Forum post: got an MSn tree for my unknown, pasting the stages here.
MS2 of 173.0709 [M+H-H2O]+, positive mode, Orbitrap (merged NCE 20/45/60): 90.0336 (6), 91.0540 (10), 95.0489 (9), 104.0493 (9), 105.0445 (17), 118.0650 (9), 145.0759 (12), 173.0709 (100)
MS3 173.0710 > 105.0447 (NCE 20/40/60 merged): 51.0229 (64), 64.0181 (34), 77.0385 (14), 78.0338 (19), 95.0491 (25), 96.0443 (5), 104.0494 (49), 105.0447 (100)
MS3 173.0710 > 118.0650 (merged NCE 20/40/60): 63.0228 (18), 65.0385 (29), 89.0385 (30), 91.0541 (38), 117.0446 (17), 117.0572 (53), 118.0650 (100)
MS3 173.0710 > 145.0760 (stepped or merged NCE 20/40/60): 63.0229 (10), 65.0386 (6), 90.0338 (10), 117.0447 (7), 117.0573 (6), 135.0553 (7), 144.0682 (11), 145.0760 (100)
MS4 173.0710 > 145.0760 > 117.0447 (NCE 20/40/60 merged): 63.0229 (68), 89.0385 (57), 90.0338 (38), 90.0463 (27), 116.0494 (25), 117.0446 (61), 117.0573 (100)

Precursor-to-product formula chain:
C10H9N2O+ -(C2HNO)-> C8H8N+
C10H9N2O+ -(CO)-> C9H9N2+ -(C2H4)-> C7H5N2+
{"formula": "C10H10N2O2", "smiles": "Cc1cc(C)n2ccc(C(=O)O)c2n1"}
